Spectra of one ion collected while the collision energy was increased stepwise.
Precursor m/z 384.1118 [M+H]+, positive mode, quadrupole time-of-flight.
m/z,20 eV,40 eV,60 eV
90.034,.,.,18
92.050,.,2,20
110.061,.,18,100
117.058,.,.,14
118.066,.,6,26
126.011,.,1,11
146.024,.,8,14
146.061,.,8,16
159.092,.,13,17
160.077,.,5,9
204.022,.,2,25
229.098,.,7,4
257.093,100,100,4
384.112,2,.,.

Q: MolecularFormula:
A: C20H18ClN3O3
Q: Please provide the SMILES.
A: c1(C)onc(C)c1CC(=O)Nc1cccc(C(=O)Nc2ccc(Cl)cc2)c1
